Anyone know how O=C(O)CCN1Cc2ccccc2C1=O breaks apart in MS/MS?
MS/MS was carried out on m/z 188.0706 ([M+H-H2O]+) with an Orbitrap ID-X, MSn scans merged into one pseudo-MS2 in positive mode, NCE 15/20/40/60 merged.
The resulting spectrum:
m/z | intensidad | asignación
65.0384 | 17 | 
89.0384 | 7 | C7H5+
90.0462 | 9 | C7H6+
91.0540 | 52 | C7H7+
117.0570 | 4 | C8H7N+
118.0411 | 3 | C8H6O+
118.0649 | 4 | C8H8N+
119.0489 | 6 | C8H7O+
146.0598 | 100 | C9H8NO+
188.0703 | 9 | C11H10NO2+
